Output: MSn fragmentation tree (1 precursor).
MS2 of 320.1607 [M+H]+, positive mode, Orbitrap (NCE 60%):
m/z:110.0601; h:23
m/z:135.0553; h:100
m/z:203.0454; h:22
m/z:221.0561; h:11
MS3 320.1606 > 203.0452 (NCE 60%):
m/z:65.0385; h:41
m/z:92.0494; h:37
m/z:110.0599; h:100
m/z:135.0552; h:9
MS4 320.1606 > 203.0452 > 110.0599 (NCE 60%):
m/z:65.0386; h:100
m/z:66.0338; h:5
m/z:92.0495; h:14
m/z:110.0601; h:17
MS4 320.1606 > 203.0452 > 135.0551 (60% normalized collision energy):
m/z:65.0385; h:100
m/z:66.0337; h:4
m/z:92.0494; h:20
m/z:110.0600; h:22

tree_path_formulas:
C16H22N3O4+ -(C6H15NO)-> C10H7N2O3+ -(C3O2)-> C7H7N2O+
formula: C16H21N3O4
smiles: Cc1ccn2c(=O)c(C(=O)NCCCOC(C)C)c(O)nc2c1
